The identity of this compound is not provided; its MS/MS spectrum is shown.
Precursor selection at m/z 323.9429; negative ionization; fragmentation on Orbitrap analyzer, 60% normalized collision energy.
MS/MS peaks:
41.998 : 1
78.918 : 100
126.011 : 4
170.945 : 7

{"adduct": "[M-H]-", "neutral_mass": "324.9505", "diagnostic_ions": "78.918 = bromide", "formula": "C13H9BrClNO2", "smiles": "O=C(Nc1ccc(Cl)cc1)c1cc(Br)ccc1O", "name": "5-Bromo-4'-chlorosalicylanilide"}
